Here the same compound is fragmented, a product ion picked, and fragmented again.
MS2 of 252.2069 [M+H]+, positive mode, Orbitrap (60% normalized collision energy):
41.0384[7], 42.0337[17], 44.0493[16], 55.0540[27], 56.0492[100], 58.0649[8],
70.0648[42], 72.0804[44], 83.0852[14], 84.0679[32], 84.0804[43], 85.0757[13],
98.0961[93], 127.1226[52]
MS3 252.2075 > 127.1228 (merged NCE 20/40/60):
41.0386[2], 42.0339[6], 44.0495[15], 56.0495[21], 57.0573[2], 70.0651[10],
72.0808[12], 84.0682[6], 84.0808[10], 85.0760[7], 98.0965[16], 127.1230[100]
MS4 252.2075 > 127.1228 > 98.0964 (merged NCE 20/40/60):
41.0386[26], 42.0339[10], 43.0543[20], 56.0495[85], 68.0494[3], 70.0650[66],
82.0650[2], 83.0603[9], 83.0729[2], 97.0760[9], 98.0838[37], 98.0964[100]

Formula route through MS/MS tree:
C14H26N3O+ -(C7H11NO)-> C7H15N2+ -(CH3N)-> C6H12N+
FORMULA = C14H25N3O
SMILES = O=C(NC1CCCCC1)N1CCN(C2CC2)CC1
